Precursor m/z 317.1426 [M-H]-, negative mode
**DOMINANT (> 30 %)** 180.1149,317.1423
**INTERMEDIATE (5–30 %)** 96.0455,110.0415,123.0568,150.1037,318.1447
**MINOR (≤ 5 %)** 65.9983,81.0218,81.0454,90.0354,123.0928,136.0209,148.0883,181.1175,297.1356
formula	C16H19FN4O2
fragments	150.1037 C8H12N3-; 123.0568 C6H7N2O-; 110.0415 C6H5FN-; 96.0455 C5H6NO-
smiles	Cn1cc(C2(C)CN(C(=O)Nc3ccccc3F)CCO2)cn1
instrument	Bruker timsTOF Pro 2
collision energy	stepped 20/40/60 eV
ccs	173.3
